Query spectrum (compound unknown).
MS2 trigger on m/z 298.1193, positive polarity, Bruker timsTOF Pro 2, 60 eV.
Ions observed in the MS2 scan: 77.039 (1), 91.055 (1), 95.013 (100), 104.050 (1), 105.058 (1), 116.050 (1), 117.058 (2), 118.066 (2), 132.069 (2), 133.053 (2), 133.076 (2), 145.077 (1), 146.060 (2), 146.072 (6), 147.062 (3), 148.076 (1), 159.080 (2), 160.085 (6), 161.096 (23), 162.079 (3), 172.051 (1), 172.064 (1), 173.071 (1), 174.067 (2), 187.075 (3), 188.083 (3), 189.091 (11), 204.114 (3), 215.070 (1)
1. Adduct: [M+H]+
2. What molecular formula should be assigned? C16H15N3O3
3. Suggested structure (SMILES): COc1cccc(-c2cc(NC(=O)c3ccoc3)n(C)n2)c1
